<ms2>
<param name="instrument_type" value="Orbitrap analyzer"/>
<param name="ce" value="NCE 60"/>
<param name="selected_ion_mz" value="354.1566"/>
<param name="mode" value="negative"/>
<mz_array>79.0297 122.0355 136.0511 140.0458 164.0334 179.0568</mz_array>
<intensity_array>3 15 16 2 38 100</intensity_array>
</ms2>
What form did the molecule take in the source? [M-H]-. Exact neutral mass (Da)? 355.1644. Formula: C18H21N5O3. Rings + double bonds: 11. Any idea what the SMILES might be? CC(C)c1ccc(NC(=O)Cn2cnc3c2c(=O)n(C)c(=O)n3C)cc1.
